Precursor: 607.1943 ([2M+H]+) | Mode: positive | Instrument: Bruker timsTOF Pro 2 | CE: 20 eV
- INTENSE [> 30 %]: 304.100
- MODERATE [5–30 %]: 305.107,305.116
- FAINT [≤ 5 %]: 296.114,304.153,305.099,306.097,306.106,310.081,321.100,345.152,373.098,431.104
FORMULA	C16H17NO3S
